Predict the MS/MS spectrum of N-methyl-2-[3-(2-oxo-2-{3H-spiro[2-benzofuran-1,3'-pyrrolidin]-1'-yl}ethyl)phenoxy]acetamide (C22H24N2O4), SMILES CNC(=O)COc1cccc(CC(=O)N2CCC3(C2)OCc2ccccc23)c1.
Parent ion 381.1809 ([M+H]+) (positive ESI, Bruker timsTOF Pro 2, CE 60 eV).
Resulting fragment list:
91.055 Th, 61
107.049 Th, 94
121.066 Th, 36
128.063 Th, 30
129.070 Th, 100
131.086 Th, 36
143.073 Th, 61
158.097 Th, 81
Ion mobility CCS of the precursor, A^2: 195.2
